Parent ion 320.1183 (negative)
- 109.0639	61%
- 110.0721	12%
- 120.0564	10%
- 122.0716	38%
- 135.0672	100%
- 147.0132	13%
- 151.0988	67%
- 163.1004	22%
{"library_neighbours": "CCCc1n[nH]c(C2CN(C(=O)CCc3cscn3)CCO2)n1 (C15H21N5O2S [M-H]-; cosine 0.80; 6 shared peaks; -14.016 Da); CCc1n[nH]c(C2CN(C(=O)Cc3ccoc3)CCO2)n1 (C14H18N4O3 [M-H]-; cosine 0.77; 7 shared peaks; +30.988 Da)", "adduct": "[M-H]-", "candidate_formulas": "C14H19N5O2S (-1.2 ppm), C14H16FN5O3 (+5.8 ppm), C11H18ClF2N7 (-7.6 ppm), C10H20F4N3O2P (+8.3 ppm); 44 CHNOPSFCl formulas within 10 ppm", "formula": "C14H19N5O2S", "fragments": "163.1004 C8H11N4-; 151.0988 C7H11N4-; 135.0672 C6H7N4-; 122.0716 C6H8N3-; 120.0564 C6H6N3-; 110.0721 C5H8N3-", "smiles": "CCc1n[nH]c(C2CN(C(=O)CCc3cscn3)CCO2)n1", "instrument": "Bruker timsTOF Pro 2", "collision_energy": "60 eV", "ccs": "186.5"}
